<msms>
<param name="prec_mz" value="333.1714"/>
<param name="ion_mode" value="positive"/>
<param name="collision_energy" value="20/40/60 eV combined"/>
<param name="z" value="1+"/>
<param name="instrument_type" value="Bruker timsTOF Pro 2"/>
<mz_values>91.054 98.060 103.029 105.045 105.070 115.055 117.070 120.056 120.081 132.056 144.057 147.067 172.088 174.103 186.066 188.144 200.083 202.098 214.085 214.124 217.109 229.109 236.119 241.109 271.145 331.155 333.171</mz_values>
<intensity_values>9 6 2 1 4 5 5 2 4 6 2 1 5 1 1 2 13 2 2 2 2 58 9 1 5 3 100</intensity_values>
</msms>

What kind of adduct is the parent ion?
[M+H]+
Suggest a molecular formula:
C20H20N4O
SMILES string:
CCc1cc(=O)[nH]c(-c2ccc(N3CCc4ccccc4C3)nc2)n1
